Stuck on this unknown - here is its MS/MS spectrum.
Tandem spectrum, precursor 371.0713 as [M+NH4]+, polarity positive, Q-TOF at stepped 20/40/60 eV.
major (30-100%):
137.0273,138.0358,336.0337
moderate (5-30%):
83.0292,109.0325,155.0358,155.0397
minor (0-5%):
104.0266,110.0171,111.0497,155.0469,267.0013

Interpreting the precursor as [M+NH4]+ gives M = 371.0713 - 18.0338, i.e. 353.0375 Da.
Of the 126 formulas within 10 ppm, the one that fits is C15H12FNO6S (+1.5 ppm, RDBE 10).
MS2 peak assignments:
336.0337 C15H11FNO5S+, loss of H5NO
138.0358 C7H5FNO+, loss of C8H11NO5S
110.0171 C6H3FO+, loss of C9H13N2O5S
Pieces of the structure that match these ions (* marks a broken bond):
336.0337 *C(=O)c1cc(NS(=O)(=O)c2cccc(C(=O)OC)c2)ccc1F
138.0358 *Nc1ccc(F)c(C(*)=O)c1
Note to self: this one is COC(=O)c1cccc(S(=O)(=O)Nc2ccc(F)c(C(=O)O)c2)c1, C15H12FNO6S.
